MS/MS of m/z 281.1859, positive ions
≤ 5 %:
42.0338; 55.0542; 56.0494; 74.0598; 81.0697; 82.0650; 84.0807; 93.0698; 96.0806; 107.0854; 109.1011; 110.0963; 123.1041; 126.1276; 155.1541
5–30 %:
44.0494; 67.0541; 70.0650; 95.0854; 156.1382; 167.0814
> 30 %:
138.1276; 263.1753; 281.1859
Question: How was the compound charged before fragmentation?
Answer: [M+H]+
Question: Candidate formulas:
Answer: C15H24N2O3 (-0.2 ppm), C13H26F2N2S (+0.5 ppm), C10H25ClN6O (+2.8 ppm), C9H25N6O2P (+3.4 ppm); 6 CHNOPSFCl formulas within 5 ppm
Question: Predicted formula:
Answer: C15H24N2O3
Question: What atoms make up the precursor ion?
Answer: C15H25N2O3+
Question: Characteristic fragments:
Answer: 84.0807 = tetrahydropyridinium (piperidine type)
Question: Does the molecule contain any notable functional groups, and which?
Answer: alcohol; tertiary amine; piperidine
Question: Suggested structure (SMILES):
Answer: CC(C)(O)C1CCN(Cc2noc3c2COCC3)CC1
Question: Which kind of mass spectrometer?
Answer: Orbitrap ID-X, MSn scans merged into one pseudo-MS2
Question: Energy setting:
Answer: stepped or merged NCE 15/20/30/40/60
